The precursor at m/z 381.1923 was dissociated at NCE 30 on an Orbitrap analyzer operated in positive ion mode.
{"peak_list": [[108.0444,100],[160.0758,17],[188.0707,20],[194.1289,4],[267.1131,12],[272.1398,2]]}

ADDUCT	[M+H]+
NEUTRAL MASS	380.1848
FORMULA	C21H24N4O3
RDBE	12
GROUPS	amide; methoxy; benzene ring; indole; piperazine
SMILES	COc1ccc2[nH]cc(CC(=O)N3CCN(C(=O)c4cccn4C)CC3)c2c1
